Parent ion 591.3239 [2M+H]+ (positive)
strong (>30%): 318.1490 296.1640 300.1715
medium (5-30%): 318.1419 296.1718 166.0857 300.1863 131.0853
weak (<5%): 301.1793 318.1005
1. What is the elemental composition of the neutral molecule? C19H21NO2
2. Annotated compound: 2-(3-methoxyphenyl)-N-(1,2,3,4-tetrahydronaphthalen-1-yl)acetamide
3. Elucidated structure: COc1cccc(CC(=O)NC2CCCc3ccccc32)c1
4. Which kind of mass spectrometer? Bruker timsTOF Pro 2
5. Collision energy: 20 eV
6. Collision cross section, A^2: 243.4
